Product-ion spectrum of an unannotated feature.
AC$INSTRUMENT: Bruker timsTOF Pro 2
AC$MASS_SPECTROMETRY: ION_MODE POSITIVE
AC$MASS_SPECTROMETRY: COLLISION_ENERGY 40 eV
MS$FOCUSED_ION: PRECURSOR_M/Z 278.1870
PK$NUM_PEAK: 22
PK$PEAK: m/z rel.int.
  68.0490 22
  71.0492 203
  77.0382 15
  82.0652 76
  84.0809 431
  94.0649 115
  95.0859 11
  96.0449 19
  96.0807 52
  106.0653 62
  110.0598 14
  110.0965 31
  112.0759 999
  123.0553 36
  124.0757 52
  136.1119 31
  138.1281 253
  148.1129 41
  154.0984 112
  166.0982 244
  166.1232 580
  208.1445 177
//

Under [M+H]+, neutral M equals 278.1870 - 1.0073 = 277.1797 Da.
Q: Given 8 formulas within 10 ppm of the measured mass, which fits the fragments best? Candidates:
C12H24FN3O3 -1.6 ppm, 62%
C15H23N3O2 +2.5 ppm, 100%
C13H28NO3P -3.5 ppm, 61%
C8H20FN9O +8.1 ppm, 83%
No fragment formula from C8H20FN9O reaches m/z 138.1281, yet C15H23N3O2 explains it as C9H16N+.
C15H23N3O2 was retained as the molecular formula: +2.5 ppm, RDBE 6, best fragment agreement.
Key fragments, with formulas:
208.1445 C11H18N3O+, loss of C4H6O
166.0982 C8H12N3O+, loss of C7H12O
154.0984 C7H12N3O+, loss of C8H12O
138.1281 C9H16N+, loss of C6H8N2O2
96.0807 C6H10N+, loss of C9H14N2O2
94.0649 C6H8N+, loss of C9H16N2O2
84.0809 C5H10N+, loss of C10H14N2O2; tetrahydropyridinium (piperidine type)
82.0652 C5H8N+, loss of C10H16N2O2
71.0492 C4H7O+, loss of C11H17N3O
The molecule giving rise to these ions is C1COC(c2noc(C3CCN(CC4CC4)CC3)n2)C1 (C15H23N3O2).
